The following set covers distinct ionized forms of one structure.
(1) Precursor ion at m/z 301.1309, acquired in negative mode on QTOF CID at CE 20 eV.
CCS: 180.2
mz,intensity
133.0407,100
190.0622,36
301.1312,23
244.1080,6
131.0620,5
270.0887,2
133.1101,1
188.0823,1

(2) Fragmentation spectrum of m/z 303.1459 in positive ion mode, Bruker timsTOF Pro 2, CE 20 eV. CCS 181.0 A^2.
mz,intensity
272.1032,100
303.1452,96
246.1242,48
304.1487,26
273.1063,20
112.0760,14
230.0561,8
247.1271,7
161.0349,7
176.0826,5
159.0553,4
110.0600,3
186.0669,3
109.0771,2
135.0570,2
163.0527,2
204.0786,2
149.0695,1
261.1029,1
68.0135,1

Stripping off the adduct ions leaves 302.1382 from 301.1309 as [M-H]-, 302.1386 from 303.1459 as [M+H]+.
- Composition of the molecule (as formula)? C15H18N4O3
- Label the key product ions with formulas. from the [M+H]+ precursor, 272.1032 C14H14N3O3+; 246.1242 C13H16N3O2+; 230.0561 C11H8N3O3+; 161.0349 C8H5N2O2+; 112.0760 C6H10NO+
- Resolved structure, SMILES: CNC(=O)Nc1cccc(NC(=O)c2cc(C(C)C)no2)c1
